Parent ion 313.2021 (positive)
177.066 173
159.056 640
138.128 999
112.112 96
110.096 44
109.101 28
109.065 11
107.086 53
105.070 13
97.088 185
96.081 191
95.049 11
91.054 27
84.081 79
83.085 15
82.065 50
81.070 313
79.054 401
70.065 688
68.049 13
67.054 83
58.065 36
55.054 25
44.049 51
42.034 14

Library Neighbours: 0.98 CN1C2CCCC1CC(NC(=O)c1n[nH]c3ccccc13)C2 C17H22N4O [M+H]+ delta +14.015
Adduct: [M+H]+
Neutral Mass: 312.1950
Formula: C18H24N4O
Precursor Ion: C18H25N4O+
Fragments: 159.056 C9H7N2O+, 138.128 C9H16N+, 112.112 C7H14N+, 97.088 C6H11N+, 96.081 C6H10N+, 81.070 C6H9+, 79.054 C6H7+, 70.065 C4H8N+
Diagnostic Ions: 84.081 = tetrahydropyridinium (piperidine type)
Class: Organoheterocyclic compounds > Benzopyrazoles > Indazoles
Smiles: O=C(NC1CC2CCCC(C1)N2C)c1nn(C)c2ccccc12
Instrument: Orbitrap ID-X
Collision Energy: NCE 60%
